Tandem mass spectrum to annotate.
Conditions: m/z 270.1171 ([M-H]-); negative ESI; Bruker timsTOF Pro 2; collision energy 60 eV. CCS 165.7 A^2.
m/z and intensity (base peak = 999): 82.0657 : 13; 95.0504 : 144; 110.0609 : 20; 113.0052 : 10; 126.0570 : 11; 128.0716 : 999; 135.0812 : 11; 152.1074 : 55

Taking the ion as [M-H]-, the neutral mass is 270.1171 + 1.0073 = 271.1244 Da.
Mass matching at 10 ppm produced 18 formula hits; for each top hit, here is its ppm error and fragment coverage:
C13H21NO3S +0.6 ppm, 100%
C7H22N5O2PS +4.4 ppm, 100%
C8H16F3N5O2 -4.5 ppm, 99%
C13H18FNO4 +8.8 ppm, 100%
Both C13H21NO3S and C13H18FNO4 account for the product ions equally. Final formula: C13H21NO3S (+0.6 ppm, RDBE 4).
Fragment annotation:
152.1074 C9H14NO-, loss of C4H6O2S
128.0716 C6H10NO2-, loss of C7H10OS
95.0504 C6H7O-, loss of C7H13NO2S
Result: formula C13H21NO3S, SMILES C1CCN(C(=O)CC2CCSCC2)C(C(=O)O)C1
Exact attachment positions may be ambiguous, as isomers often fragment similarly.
